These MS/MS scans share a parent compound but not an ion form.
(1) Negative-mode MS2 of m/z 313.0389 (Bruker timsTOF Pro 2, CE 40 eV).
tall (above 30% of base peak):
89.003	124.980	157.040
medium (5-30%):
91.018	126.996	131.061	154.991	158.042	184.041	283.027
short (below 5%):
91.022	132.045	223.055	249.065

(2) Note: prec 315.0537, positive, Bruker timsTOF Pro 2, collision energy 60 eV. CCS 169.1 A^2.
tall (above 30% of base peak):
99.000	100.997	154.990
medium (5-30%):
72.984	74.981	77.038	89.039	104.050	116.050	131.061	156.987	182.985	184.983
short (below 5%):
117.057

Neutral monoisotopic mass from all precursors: 314.0462 from 313.0389 as [M-H]-, 314.0464 from 315.0537 as [M+H]+.
- Which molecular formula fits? C16H11ClN2O3
- Formula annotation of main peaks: from the [M+H]+ precursor, 182.985 C8H4ClO3+, 154.990 C7H4ClO2+, 104.050 C7H6N+, 99.000 C5H4Cl+, 89.039 C7H5+
- Inferred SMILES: c12cc(C(=O)Nc3cccc(C)c3C#N)cc(Cl)c1OCO2
